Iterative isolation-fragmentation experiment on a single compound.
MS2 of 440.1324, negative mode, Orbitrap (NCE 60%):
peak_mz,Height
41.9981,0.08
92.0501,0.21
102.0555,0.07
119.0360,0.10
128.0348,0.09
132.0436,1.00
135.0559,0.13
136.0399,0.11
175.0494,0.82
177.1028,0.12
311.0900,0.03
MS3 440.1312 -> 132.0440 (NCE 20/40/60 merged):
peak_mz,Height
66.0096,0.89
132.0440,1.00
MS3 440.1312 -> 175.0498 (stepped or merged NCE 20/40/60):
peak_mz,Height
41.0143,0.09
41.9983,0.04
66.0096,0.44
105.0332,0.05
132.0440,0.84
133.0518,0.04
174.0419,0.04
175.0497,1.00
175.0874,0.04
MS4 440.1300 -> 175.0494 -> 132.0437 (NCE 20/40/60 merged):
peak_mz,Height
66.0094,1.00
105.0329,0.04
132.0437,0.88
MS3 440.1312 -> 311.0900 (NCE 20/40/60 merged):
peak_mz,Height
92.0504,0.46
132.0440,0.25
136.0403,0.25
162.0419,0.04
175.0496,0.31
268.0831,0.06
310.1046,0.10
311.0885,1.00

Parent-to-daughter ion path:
C19H18N7O6- -(C13H14N3O6)-> C6H4N4-
C19H18N7O6- -(C12H13N2O5)-> C7H5N5O- -(CHNO)-> C6H4N4-
Q: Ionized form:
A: [M-H]-
Q: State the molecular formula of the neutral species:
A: C19H19N7O6
Q: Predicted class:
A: Organic acids and derivatives > Carboxylic acids and derivatives > Amino acids, peptides, and analogues
Q: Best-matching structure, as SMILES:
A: C(CCC(=O)O)(NC(=O)c1ccc(NCc2cnc3[nH]c(N)nc(=O)c3n2)cc1)C(=O)O
Q: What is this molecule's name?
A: 2-((4-((2-Amino-4-Oxo-1H-Pteridin-6-Yl)Methylamino)Benzoyl)Amino)Pentanedioic Acid
Q: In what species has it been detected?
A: Arabidopsis thaliana, Angelica sinensis, Phaseolus vulgaris, among others
